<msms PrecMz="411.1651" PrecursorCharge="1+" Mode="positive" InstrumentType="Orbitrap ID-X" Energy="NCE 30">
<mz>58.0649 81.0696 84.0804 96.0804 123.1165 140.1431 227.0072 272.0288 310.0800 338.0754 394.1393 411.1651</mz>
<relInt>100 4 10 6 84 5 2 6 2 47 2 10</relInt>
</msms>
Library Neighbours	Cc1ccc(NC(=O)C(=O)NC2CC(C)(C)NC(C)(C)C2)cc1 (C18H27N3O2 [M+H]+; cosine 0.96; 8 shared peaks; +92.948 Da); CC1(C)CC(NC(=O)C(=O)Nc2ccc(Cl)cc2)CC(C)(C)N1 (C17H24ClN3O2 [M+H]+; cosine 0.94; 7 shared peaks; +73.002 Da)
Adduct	[M+H]+
Formula	C20H31BrN2O2
Smiles	CC(C)c1ccc(OCC(=O)NC2CC(C)(C)NC(C)(C)C2)c(Br)c1
